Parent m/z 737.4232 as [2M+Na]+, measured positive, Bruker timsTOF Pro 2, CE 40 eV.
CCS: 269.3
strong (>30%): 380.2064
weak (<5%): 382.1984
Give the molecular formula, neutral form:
C19H27N5O2
Major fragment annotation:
380.2064 C19H27N5NaO2+
